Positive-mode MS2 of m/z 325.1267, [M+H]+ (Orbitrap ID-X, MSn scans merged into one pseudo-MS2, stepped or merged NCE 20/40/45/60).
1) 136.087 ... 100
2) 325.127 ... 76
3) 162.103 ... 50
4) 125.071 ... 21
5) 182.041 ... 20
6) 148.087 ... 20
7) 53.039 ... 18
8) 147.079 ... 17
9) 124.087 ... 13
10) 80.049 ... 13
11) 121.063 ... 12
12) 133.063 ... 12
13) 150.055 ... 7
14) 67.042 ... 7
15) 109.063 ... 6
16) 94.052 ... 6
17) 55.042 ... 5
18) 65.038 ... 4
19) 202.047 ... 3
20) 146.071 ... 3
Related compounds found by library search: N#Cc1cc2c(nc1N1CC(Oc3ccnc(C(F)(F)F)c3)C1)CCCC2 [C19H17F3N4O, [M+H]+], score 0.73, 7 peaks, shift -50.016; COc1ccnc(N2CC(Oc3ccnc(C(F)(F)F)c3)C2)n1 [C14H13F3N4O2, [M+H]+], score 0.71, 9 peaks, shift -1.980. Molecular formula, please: C15H15F3N4O. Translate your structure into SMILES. CCc1cnc(N2CC(Oc3ccnc(C(F)(F)F)c3)C2)nc1.
